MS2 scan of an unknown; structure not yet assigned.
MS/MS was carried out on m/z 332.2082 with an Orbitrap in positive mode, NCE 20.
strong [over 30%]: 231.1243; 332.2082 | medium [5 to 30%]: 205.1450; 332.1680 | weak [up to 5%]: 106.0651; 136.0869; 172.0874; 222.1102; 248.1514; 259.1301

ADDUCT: [M+H]+
FORMULA: C17H25N5O2
SMILES: Cc1ccnc(N2CC3CN(C(=O)NC4CCOCC4)CC3C2)n1
